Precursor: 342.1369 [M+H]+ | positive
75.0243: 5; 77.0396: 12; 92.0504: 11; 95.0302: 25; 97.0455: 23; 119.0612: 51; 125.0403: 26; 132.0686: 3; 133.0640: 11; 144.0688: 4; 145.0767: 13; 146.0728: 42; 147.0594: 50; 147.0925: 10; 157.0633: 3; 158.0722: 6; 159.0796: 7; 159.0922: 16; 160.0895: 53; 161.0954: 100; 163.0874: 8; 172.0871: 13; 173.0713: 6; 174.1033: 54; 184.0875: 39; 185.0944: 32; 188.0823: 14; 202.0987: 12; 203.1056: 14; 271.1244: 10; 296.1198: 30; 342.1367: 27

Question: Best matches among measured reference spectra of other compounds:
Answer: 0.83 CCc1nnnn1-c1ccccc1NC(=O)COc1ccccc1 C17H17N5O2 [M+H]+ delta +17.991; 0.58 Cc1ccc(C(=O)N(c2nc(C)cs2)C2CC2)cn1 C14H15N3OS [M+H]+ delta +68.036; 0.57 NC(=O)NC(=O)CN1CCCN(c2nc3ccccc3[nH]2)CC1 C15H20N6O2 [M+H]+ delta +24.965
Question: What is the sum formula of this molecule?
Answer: C17H16FN5O2
Question: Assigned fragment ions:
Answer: 125.0403 C7H6FO+; 97.0455 C6H6F+; 95.0302 C6H4F+
Question: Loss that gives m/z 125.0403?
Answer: C10H11N5O
Question: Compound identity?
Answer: N-[2-(5-ethyl-1H-1,2,3,4-tetrazol-1-yl)phenyl]-2-(2-fluorophenoxy)acetamide
Question: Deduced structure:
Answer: CCc1nnnn1-c1ccccc1NC(=O)COc1ccccc1F
Question: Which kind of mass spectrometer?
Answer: Bruker timsTOF Pro 2
Question: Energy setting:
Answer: stepped 20/40/60 eV
Question: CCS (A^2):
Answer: 179.1
